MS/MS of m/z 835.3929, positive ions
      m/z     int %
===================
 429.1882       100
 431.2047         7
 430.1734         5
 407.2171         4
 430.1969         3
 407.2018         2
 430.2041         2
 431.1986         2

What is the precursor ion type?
[2M+Na]+
What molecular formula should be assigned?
C23H26N4O3
Instrument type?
Bruker timsTOF Pro 2
Collision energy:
20/40/60 eV combined
Collision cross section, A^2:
268.6
